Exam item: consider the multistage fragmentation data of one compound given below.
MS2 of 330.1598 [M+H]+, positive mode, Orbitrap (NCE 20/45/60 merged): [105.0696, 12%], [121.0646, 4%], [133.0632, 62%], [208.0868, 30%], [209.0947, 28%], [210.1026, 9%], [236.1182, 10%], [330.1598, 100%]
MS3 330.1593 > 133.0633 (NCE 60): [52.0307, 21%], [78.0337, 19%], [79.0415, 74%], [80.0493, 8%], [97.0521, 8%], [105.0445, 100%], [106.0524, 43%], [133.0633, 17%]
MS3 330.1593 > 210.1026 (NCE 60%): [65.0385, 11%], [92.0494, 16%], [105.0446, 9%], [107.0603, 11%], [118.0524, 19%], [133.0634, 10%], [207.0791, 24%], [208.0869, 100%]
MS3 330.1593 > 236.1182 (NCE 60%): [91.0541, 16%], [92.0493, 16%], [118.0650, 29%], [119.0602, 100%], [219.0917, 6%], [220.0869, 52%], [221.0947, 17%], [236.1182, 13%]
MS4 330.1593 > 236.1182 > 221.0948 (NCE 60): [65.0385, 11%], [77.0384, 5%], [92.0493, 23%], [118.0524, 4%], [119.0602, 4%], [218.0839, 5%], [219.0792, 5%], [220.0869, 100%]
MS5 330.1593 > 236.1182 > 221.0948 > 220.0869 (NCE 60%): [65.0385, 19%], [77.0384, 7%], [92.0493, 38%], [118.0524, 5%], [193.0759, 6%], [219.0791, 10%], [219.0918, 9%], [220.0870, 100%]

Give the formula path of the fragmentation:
C21H20N3O+ -(C14H13O)-> C7H7N3+
C21H20N3O+ -(C8H8O)-> C13H12N3+
C21H20N3O+ -(C6H6O)-> C15H14N3+ -(CH3)-> C14H11N3+ -(H)-> C14H10N3+
1. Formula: C21H19N3O
2. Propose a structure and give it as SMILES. c1ccc(Nc2nc3ccccc3n2CCOc2ccccc2)cc1
